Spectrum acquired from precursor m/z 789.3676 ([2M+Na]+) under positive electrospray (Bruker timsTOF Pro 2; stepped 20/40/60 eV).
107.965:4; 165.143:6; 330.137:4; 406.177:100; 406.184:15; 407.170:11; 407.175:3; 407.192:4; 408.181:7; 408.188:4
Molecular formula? C18H29N3O4S
Substructure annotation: amide; tertiary amine; sulfonamide; benzene ring; morpholine
Annotation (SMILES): CC(C)CN1CCOC(CNC(=O)c2cccc(S(=O)(=O)N(C)C)c2)C1
Which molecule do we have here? 3-(dimethylsulfamoyl)-N-{[4-(2-methylpropyl)morpholin-2-yl]methyl}benzamide
